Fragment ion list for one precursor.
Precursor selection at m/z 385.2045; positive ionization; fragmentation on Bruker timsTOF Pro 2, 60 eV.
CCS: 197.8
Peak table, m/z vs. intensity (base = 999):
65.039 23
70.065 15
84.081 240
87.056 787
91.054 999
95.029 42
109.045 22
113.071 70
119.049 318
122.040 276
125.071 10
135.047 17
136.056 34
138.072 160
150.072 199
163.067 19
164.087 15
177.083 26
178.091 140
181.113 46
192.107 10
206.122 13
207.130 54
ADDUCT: [M+H]+
NEUTRAL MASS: 384.1962
FRAGMENTS: 178.091 C10H11FN2+, 150.072 C9H9FN+, 138.072 C8H9FN+, 122.040 C7H5FN+, 119.049 C8H7O+, 91.054 C7H7+, 87.056 C3H7N2O+, 84.081 C5H10N+
FORMULA: C21H25FN4O2
RDBE: 11
SMILES: O=C(NCCN1CCN(c2ccc(F)cc2)CC1)NC1COc2ccccc21
